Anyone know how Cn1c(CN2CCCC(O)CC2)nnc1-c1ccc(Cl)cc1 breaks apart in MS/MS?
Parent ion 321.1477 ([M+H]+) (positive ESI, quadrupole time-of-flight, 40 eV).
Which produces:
     Mass Rel. Int. assignment
   82.066         2    C5H8N+
   97.065         6    C6H9O+
  110.097        29   C7H12N+
  128.107       100  C7H14NO+
  194.049         3 C9H9ClN3+
